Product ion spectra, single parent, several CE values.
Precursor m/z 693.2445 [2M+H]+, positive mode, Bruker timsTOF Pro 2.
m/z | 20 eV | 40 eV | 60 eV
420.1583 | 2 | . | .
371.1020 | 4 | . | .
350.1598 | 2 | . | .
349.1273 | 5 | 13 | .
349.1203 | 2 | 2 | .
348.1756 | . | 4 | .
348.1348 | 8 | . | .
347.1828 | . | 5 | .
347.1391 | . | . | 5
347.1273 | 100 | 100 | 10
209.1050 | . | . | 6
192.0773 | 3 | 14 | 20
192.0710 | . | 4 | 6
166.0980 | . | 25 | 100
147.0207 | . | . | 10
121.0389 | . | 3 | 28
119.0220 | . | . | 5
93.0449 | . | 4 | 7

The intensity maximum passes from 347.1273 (C17H20ClN4O2+) at low energy to 166.0980 (C8H12N3O+) at high energy.
{"fragments": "347.1273 C17H20ClN4O2+, 192.0773 C9H10N3O2+, 166.0980 C8H12N3O+, 121.0389 C6H5N2O+", "formula": "C17H19ClN4O2", "smiles": "CC(NC(=O)Nc1ccnc(C(=O)N(C)C)c1)c1ccc(Cl)cc1"}
